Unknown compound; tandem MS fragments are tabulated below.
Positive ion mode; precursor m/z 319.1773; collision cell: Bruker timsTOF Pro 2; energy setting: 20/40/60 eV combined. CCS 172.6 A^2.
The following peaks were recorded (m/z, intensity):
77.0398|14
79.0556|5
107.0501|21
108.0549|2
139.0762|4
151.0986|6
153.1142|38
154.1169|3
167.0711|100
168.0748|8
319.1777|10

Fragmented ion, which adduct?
[M+H]+
Which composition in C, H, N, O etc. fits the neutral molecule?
C16H22N4O3
Structure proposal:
COC(=O)c1oc(C(C)N2CCC(c3nnc[nH]3)CC2)cc1C
